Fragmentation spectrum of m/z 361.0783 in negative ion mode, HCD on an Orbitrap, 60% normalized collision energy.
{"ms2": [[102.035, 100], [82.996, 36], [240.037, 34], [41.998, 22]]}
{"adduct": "[M+Cl]-", "neutral_mass": "326.1089", "candidate_formulas": "C18H18N2O2S (0.0 ppm), C14H21ClF2O4 (-2.3 ppm), C7H18ClF3N6O3 (+2.4 ppm); 30 CHNOPSFCl formulas within 5 ppm", "formula": "C18H18N2O2S", "precursor_ion": "C18H18ClN2O2S-", "diagnostic_ions": "41.998 = cyanate", "smiles": "O=C(NC(c1cccs1)C1CCOCC1)c1cccc(C#N)c1"}
